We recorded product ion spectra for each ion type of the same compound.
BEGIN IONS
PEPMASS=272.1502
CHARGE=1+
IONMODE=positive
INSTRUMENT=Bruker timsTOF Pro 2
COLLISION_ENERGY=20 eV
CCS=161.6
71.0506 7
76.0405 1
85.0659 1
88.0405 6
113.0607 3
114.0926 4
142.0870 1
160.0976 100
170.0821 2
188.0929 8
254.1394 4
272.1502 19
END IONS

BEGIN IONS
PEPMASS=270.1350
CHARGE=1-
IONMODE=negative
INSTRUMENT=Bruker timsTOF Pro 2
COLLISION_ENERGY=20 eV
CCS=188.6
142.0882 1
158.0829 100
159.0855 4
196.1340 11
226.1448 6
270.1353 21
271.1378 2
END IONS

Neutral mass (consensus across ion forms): 271.1429 from 272.1502 as [M+H]+; 271.1423 from 270.1350 as [M-H]-
FORMULA	C13H21NO5
FRAGMENTS	from the [M-H]- precursor, 226.1448 C12H20NO3-; 196.1340 C11H18NO2-; 158.0829 C7H12NO3-
NAME	2-[N-(oxan-4-yl)-2-(oxolan-2-yl)acetamido]acetic acid
SMILES	O=C(O)CN(C(=O)CC1CCCO1)C1CCOCC1
